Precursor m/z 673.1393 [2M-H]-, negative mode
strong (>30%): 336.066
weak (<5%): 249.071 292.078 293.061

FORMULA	C14H15N3O5S
FRAGMENTS	336.066 C14H14N3O5S-
INSTRUMENT	Bruker timsTOF Pro 2
COLLISION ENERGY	40 eV
CCS	236.2
